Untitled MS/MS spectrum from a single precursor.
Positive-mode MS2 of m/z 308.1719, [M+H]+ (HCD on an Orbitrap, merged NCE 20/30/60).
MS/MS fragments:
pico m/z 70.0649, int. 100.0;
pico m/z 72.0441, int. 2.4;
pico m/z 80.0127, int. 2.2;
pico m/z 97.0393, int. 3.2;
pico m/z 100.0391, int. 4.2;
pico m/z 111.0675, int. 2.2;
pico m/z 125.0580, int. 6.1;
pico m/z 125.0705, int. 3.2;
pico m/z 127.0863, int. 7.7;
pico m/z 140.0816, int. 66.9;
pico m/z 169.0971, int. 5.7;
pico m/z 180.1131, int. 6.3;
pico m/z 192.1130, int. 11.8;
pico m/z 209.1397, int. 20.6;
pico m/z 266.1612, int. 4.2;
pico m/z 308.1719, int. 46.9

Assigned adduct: [M+H]+. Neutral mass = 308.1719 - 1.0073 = 307.1646 Da.
Q: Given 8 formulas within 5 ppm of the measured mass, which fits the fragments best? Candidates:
C14H21N5O3 +0.6 ppm, 100%
C14H29NO2S2 +2.1 ppm, 54%
C11H22FN5O4 -3.1 ppm, 83%
C9H22ClN9O +3.4 ppm, 93%
C12H26N3O4P -4.8 ppm, 92%
C9H22ClN9O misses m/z 100.0391; C14H21N5O3 gets it as C4H6NO2+.
Going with C14H21N5O3 here - most fragments fit it, +0.6 ppm off, RDBE 7.
Working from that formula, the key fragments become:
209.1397 C10H17N4O+, loss of C4H5NO2
192.1130 C10H14N3O+, loss of C4H8N2O2
180.1131 C9H14N3O+, loss of C5H8N2O2
140.0816 C6H10N3O+, loss of C8H12N2O2
127.0863 C6H11N2O+, loss of C8H11N3O2
125.0580 C5H7N3O+, loss of C9H15N2O2
70.0649 C4H8N+, loss of C10H14N4O3; pyrrolinium (proline/pyrrolidine immonium)
Pretty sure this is CC(=O)NCC(=O)N1CCC(Oc2ccc(N(C)C)nn2)C1 - formula checks out as C14H21N5O3.
Spatial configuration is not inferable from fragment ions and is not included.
